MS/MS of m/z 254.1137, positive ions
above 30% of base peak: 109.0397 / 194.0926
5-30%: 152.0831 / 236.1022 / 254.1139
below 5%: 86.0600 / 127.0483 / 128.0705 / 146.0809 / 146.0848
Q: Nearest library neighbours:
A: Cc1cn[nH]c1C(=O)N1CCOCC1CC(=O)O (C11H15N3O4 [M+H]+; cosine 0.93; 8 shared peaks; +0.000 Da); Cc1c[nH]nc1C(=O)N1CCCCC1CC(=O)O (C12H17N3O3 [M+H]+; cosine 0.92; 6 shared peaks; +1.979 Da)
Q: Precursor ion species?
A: [M+H]+
Q: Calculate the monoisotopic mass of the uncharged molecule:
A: 253.1063
Q: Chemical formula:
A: C11H15N3O4
Q: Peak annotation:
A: 236.1022 C11H14N3O3+, 194.0926 C9H12N3O2+, 152.0831 C7H10N3O+, 109.0397 C5H5N2O+, 86.0600 C4H8NO+
Q: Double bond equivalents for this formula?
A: 6
Q: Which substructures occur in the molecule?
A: carboxylic acid; amide; morpholine; pyrazole
Q: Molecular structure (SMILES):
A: Cc1cc(C(=O)N2CCOCC2CC(=O)O)n[nH]1
Q: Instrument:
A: Bruker timsTOF Pro 2
Q: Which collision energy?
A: 20 eV
Q: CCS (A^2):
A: 152.5
